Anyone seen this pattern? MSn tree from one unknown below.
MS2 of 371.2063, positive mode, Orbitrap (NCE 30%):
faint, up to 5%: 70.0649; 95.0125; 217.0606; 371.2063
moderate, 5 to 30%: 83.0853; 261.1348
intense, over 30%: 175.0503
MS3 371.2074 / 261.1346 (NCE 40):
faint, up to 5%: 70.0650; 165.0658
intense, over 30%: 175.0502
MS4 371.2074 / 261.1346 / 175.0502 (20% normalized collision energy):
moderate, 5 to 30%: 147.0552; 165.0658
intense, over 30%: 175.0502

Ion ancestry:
C20H27N4O3+, minus C7H10O gives C13H17N4O2+, minus C4H10N2 gives C9H7N2O2+
By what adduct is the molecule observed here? [M+H]+. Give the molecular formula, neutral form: C20H26N4O3. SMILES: Cn1c(=O)[nH]c2ccc(C(=O)NC3CCN(C(=O)C4CCCCC4)C3)cc21.
